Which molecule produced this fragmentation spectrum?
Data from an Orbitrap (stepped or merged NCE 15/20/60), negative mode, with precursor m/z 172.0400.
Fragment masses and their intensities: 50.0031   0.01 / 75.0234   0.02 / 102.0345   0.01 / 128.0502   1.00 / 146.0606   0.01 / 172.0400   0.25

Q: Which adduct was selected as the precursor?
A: [M-H]-
Q: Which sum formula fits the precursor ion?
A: C10H6NO2-
Q: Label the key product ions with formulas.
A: 128.0502 C9H6N-
Q: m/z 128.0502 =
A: C9H6N-
Q: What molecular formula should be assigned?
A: C10H7NO2
Q: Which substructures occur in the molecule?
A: carboxylic acid, nitrile, benzene ring
Q: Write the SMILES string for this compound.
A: C1c2cccc(C(=O)O)c2C1C#N
